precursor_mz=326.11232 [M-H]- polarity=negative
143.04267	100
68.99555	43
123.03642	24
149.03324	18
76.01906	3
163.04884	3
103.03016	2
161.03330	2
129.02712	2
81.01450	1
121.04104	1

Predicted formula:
C15H16F3N3O2
Any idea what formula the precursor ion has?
C15H15F3N3O2-
Mass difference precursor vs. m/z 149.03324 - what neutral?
C10H11NO2
Canonical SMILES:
COc1ccc(CNC(=O)Cn2nc(C(F)(F)F)cc2C)cc1
Instrument:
Orbitrap ID-X
Which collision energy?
60% (normalized)
